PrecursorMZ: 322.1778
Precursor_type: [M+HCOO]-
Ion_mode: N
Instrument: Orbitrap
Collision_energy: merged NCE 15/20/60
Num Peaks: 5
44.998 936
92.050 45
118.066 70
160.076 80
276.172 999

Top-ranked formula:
C15H23N3O2
Peak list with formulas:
276.172 C15H22N3O2-, 160.076 C10H10NO-, 118.066 C8H8N-
Losses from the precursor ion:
CH2O2 (formic acid from the adduct) to 276.172
Annotated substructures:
amide, secondary amine, benzene ring
Write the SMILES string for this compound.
CNCCCC(=O)NC(C)c1cccc(NC(C)=O)c1
